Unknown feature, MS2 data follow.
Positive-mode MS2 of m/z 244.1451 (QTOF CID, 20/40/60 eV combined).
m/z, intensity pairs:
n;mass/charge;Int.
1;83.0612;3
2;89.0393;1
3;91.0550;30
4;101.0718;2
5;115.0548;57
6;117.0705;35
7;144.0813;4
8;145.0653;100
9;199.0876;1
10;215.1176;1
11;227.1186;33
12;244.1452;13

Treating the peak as [M+H]+ leaves a neutral of 244.1451 - 1.0073 = 243.1378 Da.
Note: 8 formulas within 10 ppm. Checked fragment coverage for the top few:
C6H19ClFN7 +1.5 ppm, 13%
C14H17N3O +2.7 ppm, 86%
C12H22NO2P -4.1 ppm, 12%
C7H14FN9 +9.1 ppm, 2%
Final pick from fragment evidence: C14H17N3O, at +2.7 ppm, RDBE 8.
Key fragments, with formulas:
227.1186 C14H15N2O+, loss of ammonia (H3N)
117.0705 C9H9+, loss of C5H9N3O
115.0548 C9H7+, loss of C5H11N3O
91.0550 C7H7+, loss of C7H11N3O; benzyl/tropylium
83.0612 C4H7N2+, loss of C10H11NO
Final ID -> NCCCc1noc(-c2ccc3c(c2)CCC3)n1 | C14H17N3O
